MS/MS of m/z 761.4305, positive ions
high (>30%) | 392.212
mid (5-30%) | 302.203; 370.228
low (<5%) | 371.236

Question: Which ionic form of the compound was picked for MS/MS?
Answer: [2M+Na]+
Question: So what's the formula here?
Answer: C22H28FN3O
Question: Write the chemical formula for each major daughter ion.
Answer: 302.203 C18H25FN3+
Question: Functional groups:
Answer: amide; aniline nitrogen; nitrile; benzene ring; piperidine; aryl fluoride
Question: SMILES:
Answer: C1CC(C2CCCCCN2C(=O)C2CC2)CCN1c1cccc(F)c1C#N
Question: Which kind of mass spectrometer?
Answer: Bruker timsTOF Pro 2
Question: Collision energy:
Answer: 60 eV
Question: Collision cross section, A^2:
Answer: 263.2
